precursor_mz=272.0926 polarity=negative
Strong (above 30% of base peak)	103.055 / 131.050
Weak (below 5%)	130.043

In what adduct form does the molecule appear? [M-H]-
Elemental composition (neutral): C15H15NO4
Write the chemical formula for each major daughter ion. 131.050 C9H7O-, 103.055 C8H7-
From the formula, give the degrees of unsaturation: 9
Identify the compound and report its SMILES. c1(C(=O)N2CCC(C(=O)O)C2)oc2ccccc2c1C
Which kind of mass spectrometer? Bruker timsTOF Pro 2
Energy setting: 40 eV
Collision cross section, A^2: 181.3
